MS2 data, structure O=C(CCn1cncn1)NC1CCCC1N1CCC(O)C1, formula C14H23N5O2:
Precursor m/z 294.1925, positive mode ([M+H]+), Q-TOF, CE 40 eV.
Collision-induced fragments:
High (> 30 %): m/z 138.0920 [C8H12NO+]; 84.0811 [C5H10N+]
Mid (5–30 %): m/z 72.0445 [C3H6NO+]
Low (≤ 5 %): m/z 67.0547 [C5H7+]; 154.1234 [C9H16NO+]; 88.0755 [C4H10NO+]
